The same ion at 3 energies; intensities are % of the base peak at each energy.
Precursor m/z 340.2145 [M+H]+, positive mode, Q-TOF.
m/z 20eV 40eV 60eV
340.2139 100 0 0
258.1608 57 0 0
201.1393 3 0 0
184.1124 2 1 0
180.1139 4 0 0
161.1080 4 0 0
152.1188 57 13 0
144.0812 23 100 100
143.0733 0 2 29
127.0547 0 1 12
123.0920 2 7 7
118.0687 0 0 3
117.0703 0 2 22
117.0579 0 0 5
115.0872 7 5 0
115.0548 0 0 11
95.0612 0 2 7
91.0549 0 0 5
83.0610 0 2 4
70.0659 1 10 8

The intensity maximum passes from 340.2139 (C19H26N5O+) at low energy to 144.0812 (C10H10N+) at high energy.
Q: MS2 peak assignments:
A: 258.1608 C15H20N3O+, 152.1188 C8H14N3+, 144.0812 C10H10N+, 143.0733 C10H9N+, 127.0547 C10H7+, 115.0548 C9H7+, 70.0659 C4H8N+
Q: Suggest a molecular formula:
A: C19H25N5O
Q: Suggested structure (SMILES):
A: Cc1cnn(CC(C)NCC(=O)NCCc2c[nH]c3ccccc23)c1
